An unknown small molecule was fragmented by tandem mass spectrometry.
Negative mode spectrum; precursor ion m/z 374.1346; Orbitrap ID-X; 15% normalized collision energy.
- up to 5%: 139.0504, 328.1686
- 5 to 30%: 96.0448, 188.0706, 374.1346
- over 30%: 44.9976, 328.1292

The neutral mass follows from [M+HCOO]- as 374.1346 - 44.9982 = 329.1364 Da.
Candidates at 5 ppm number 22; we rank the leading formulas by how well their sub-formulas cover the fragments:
C11H20N7O3P -0.4 ppm, 99%
C18H20FN3S +0.6 ppm, 99%
C12H20ClN7O2 -0.9 ppm, 99%
C10H16FN9O3 +1.2 ppm, 99%
C17H19N3O4 -3.5 ppm, 99%
Result: C17H19N3O4 (-3.5 ppm, RDBE 10). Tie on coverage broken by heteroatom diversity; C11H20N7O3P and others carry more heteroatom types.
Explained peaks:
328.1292 C17H18N3O4-, loss of formic acid from the adduct (CH2O2)
188.0706 C11H10NO2-, loss of C7H10N2O4
96.0448 C5H6NO-, loss of C13H14N2O5
For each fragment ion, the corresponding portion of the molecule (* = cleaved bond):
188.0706 *C1CC(=O)N(c2cccc(OC)c2)C1
96.0448 *NCc1ccco1
The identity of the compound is COc1cccc(N2CC(NC(=O)NCc3ccco3)CC2=O)c1, formula C17H19N3O4.
